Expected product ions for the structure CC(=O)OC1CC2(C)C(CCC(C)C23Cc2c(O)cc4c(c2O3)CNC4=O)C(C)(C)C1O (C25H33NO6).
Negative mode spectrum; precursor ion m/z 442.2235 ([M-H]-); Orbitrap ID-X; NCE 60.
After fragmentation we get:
41.9984 2 CNO-
59.0137 10 C2H3O2-
148.0404 20 C8H6NO2-
149.0482 4 C8H7NO2-
163.0275 2 C8H5NO3-
164.0353 3 C8H6NO3-
176.0351 30 C9H6NO3-
177.0430 100 C9H7NO3-
188.0349 2 C10H6NO3-
192.0300 3
209.0324 9
382.2002 24 C23H28NO4-
400.2110 6 C23H30NO5-
